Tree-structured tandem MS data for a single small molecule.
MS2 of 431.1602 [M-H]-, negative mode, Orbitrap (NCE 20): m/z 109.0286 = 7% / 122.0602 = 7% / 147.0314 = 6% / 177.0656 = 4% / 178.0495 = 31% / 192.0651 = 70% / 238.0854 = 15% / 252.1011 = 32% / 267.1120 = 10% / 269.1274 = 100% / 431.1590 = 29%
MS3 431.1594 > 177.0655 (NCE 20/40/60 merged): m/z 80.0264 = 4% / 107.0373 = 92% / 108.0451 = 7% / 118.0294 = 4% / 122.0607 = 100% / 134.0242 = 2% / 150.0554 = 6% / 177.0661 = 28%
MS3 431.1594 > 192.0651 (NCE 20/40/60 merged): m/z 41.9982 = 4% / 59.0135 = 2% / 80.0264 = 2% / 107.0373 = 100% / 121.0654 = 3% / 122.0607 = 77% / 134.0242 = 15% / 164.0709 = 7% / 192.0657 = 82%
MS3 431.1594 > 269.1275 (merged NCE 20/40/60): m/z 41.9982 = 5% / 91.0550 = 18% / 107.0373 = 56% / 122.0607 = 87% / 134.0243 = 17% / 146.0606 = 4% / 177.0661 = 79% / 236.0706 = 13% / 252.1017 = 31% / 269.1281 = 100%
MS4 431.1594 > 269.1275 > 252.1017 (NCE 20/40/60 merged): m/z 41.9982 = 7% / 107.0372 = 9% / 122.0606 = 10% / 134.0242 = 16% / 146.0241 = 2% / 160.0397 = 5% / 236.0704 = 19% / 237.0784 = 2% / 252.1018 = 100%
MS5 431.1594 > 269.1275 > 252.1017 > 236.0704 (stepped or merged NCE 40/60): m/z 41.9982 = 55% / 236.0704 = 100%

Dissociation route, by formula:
C25H23N2O5- -(C16H14O3)-> C9H9N2O2-
C25H23N2O5- -(C15H13NO2)-> C10H10NO3-
Q: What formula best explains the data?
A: C25H24N2O5
Q: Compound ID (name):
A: EiM08-08788
Q: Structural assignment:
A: COc1cccc(NC(=O)C(Cc2ccccc2)NC(=O)C2COc3ccccc3O2)c1
